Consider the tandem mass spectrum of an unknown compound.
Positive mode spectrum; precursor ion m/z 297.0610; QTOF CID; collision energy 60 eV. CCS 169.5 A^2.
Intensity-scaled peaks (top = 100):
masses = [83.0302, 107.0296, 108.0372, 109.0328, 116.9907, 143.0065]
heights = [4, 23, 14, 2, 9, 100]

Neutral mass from [M+H]+: 297.0610 - 1.0073 = 296.0537 Da.
Within 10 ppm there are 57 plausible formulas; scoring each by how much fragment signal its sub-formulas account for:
C10H12F3N2O3P -0.1 ppm, 100%
C9H8F4N4O3 +1.6 ppm, 100%
C15H9FN4S +1.8 ppm, 100%
C14H11ClF2N2O +3.1 ppm, 100%
C12H7F3N4O2 +5.4 ppm, 100%
Tie-break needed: C14H11ClF2N2O = C9H8F4N4O3 on fragment coverage. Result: C14H11ClF2N2O (+3.1 ppm, RDBE 9).
Fragment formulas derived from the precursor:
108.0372 C7H5F+, loss of C7H7ClFN2O
107.0296 C7H4F+, loss of C7H8ClFN2O
Interpreted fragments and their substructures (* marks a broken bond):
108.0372 *Cc1ccc(*)c(F)c1
107.0296 *Cc1ccc(*)c(F)c1
The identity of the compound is NC(=O)c1ccc(NCc2ccc(Cl)c(F)c2)cc1F, formula C14H11ClF2N2O.
